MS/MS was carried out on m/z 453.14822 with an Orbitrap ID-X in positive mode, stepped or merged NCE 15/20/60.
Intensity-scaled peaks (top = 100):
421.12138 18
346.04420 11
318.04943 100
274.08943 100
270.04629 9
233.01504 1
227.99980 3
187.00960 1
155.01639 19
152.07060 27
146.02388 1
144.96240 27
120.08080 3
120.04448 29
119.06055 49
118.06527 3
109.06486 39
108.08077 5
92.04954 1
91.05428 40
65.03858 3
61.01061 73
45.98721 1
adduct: [M+H]+
formula: C24H24N2O5S
smiles: COC(=O)c1ccccc1NC(=O)C(Cc1ccccc1)NS(=O)(=O)c1ccc(C)cc1
